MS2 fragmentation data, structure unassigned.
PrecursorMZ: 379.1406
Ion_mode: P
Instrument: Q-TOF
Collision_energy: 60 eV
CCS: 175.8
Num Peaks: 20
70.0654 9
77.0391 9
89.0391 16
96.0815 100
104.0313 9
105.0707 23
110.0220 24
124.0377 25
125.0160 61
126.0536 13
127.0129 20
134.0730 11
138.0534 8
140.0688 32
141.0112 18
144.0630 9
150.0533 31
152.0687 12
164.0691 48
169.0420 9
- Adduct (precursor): [M+H]+
- Give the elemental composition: C17H22ClF3N2O2
- Which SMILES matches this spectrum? Cc1cc(Cl)ccc1OC(C)C(=O)N1CCCN(CC(F)(F)F)CC1
- What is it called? 2-(4-chloro-2-methylphenoxy)-1-[4-(2,2,2-trifluoroethyl)-1,4-diazepan-1-yl]propan-1-one
